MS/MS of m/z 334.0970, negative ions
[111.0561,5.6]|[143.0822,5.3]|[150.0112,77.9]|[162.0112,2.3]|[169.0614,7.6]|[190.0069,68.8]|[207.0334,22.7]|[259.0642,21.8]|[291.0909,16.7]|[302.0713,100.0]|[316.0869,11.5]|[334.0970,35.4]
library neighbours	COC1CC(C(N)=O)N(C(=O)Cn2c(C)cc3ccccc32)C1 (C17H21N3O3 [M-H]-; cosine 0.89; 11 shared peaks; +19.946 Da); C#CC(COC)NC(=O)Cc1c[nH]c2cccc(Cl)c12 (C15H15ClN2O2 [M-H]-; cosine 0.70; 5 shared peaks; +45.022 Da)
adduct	[M-H]-
formula	C16H18ClN3O3
neutral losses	CH4O (methanol) to 302.0713
smiles	COC1CC(C(N)=O)N(C(=O)Cn2ccc3ccc(Cl)cc32)C1
instrument	Bruker timsTOF Pro 2
collision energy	stepped 20/40/60 eV
ccs	190.9
